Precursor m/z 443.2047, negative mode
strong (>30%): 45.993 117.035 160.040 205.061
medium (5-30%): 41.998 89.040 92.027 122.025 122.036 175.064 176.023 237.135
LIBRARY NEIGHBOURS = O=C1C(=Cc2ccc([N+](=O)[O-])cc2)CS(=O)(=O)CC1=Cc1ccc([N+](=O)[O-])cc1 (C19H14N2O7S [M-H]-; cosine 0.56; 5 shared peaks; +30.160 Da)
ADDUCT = [M-H]-
FORMULA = C21H28N6O5
FRAGMENTS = 205.061 C10H9N2O3-, 160.040 C9H6NO2-, 45.993 NO2-
DIAGNOSTIC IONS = 41.998 = cyanate
RDBE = 11
SMILES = CCC(NC(=O)Nc1cnn(CC(=O)N2CC(C)OC(C)C2)c1)c1cccc([N+](=O)[O-])c1
INSTRUMENT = Orbitrap ID-X, MSn scans merged into one pseudo-MS2
COLLISION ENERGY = NCE 20/30/40/60 merged
